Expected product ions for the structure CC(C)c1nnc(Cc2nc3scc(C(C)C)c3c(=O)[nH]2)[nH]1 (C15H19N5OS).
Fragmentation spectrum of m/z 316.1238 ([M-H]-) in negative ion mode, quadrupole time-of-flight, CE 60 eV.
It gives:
232.0547 / 1.000 | 163.0328 / 0.990 (C8H7N2S-) | 300.0917 / 0.971 (C14H14N5OS-) | 166.0326 / 0.759 | 216.0241 / 0.550 | 149.0830 / 0.534 | 230.0384 / 0.478 | 191.0287 / 0.441 (C9H7N2OS-) | 219.0598 / 0.335 | 149.0174 / 0.334 (C7H5N2S-) | 217.0321 / 0.278 | 244.0551 / 0.273
Collision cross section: 192.8
